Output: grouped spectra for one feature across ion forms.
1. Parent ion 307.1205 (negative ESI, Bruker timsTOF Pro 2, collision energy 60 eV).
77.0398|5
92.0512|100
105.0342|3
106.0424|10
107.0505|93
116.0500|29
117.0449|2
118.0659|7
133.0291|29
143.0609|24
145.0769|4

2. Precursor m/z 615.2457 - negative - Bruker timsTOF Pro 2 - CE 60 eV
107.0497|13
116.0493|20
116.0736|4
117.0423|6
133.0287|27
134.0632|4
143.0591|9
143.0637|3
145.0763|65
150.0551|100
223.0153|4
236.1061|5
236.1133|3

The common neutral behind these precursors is 308.1278 from 307.1205 as [M-H]-; 308.1265 from 615.2457 as [2M-H]-.
formula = C17H16N4O2
fragments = from the [M-H]- precursor, 143.0609 C9H7N2-; 133.0291 C8H5O2-; 118.0659 C8H8N-; 116.0500 C8H6N-; 107.0505 C7H7O-
smiles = O=C(Cc1ccccc1O)NCc1cn(-c2ccccc2)nn1
